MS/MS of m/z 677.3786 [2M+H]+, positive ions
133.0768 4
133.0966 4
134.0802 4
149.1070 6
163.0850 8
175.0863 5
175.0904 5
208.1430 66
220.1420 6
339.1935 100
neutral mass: 338.1855
formula: C18H22N6O
fragments: 339.1935 C18H23N6O+; 208.1430 C11H18N3O+; 175.0863 C10H11N2O+; 163.0850 C9H11N2O+; 149.1070 C9H13N2+; 133.0768 C8H9N2+
smiles: CCN1C(=O)CCC(CNc2cc(C#N)ccn2)C1c1cnn(C)c1
instrument: Bruker timsTOF Pro 2
collision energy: stepped 20/40/60 eV
ccs: 265.6
